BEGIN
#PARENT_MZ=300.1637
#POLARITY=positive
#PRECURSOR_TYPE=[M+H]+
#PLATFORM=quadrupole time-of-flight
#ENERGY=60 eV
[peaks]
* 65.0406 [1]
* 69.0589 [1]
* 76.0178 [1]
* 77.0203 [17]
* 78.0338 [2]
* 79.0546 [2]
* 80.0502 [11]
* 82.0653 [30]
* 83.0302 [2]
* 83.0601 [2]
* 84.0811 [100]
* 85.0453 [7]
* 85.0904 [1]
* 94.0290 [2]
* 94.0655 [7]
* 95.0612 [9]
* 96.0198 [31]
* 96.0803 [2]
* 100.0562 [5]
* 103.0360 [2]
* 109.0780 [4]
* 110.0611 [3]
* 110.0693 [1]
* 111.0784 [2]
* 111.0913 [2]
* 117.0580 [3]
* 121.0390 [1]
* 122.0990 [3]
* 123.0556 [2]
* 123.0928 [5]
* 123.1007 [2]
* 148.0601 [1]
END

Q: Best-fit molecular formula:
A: C13H19F2N5O
Q: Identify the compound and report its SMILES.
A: c1nnn(C2CCNCC2)c1C(=O)NCCC1CC1(F)F
